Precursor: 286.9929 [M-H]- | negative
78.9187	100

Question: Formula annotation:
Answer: C11H13BrO4
Question: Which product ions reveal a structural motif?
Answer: 78.9187 = bromide
Question: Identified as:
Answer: 3-bromo-5-methoxy-4-propoxybenzoic acid
Question: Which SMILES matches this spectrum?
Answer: C(C)COc1c(Br)cc(C(=O)O)cc1OC
Question: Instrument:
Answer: Orbitrap ID-X
Question: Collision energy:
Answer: NCE 60%
